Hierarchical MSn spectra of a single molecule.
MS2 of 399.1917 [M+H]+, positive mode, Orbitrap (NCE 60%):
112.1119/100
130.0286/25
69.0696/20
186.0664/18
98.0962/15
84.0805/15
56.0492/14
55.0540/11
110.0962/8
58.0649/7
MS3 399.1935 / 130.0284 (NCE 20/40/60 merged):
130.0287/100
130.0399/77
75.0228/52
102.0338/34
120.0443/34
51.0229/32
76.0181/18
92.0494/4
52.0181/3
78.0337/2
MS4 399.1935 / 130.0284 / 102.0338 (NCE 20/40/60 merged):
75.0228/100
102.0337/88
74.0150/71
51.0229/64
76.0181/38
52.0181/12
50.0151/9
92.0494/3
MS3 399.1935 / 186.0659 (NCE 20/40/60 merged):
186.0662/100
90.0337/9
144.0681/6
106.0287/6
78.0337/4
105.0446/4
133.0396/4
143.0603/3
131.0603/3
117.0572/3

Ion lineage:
C23H23N6O+, minus C15H19N5 gives C8H4NO+, minus CO gives C7H4N+
FORMULA	C23H22N6O
SMILES	N#Cc1ccc(-c2nc(-c3ccc4c(c3)ncn4CCN3CCCCC3)no2)cc1
NAME	4-(3-{1-[2-(PIPERIDIN-1-YL)ETHYL]-1H-1,3-BENZODIAZOL-5-YL}-1,2,4-OXADIAZOL-5-YL)BENZONITRILE
